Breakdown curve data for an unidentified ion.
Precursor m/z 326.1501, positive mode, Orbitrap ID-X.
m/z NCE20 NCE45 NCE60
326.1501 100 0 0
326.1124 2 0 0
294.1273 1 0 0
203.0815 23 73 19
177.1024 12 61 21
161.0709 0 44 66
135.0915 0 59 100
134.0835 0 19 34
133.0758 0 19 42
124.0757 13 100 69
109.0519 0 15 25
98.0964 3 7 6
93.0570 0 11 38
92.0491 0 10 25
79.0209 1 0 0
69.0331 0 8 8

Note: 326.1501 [C18H20N3O3+] is the top peak at low CE, replaced by 135.0915 [C8H11N2+] once the energy is high.
Question: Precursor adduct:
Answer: [M+H]+
Question: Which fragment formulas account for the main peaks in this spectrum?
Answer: 203.0815 C11H11N2O2+; 177.1024 C10H13N2O+; 161.0709 C9H9N2O+; 135.0915 C8H11N2+; 134.0835 C8H10N2+; 133.0758 C8H9N2+; 124.0757 C7H10NO+; 109.0519 C6H7NO+
Question: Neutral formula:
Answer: C18H19N3O3
Question: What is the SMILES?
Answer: c1(NC(=O)Nc2ccc3c(c2)CCN3C(C)=O)ccc(OC)cc1
